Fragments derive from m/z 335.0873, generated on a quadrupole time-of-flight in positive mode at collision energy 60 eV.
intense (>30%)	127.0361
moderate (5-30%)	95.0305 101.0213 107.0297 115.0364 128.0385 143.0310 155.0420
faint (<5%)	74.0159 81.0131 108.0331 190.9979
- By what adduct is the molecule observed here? [M+H]+
- Anyone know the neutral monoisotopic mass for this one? 334.0799
- From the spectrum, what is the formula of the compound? C13H16F2N2O4S
- For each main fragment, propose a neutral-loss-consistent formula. 127.0361 C7H5F2+, 115.0364 C6H5F2+, 107.0297 C7H4F+
- Putative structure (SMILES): O(C)C1CC(C(N)=O)N(S(=O)(=O)c2cc(F)c(C)cc2F)C1
